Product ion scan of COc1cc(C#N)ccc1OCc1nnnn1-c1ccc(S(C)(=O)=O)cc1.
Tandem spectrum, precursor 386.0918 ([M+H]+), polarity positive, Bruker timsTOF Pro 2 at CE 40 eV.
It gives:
+++ (over 30%): m/z 147.0321
++ (5 to 30%): m/z 131.0610 146.0245 162.0556 195.0353 150.0555
+ (up to 5%): m/z 132.0454 134.0605 104.0501 130.0528 209.0380
CCS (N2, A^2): 199.3
